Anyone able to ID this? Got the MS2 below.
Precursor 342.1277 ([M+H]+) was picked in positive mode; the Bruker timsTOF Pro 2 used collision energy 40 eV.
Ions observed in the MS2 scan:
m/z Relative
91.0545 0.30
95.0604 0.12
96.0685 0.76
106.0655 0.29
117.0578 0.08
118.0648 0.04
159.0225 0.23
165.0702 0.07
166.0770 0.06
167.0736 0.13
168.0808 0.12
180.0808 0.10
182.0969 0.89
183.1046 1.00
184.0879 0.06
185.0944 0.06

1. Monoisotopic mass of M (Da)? 341.1198
2. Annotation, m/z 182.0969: C13H12N+
3. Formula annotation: C18H19N3O2S
4. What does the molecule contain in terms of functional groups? aniline nitrogen; sulfonamide; benzene ring; pyrazole
5. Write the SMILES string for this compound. c1(Cc2ccccc2NS(=O)(=O)c2c(C)n[nH]c2C)ccccc1
6. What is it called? N-(2-benzylphenyl)-3,5-dimethyl-1H-pyrazole-4-sulfonamide
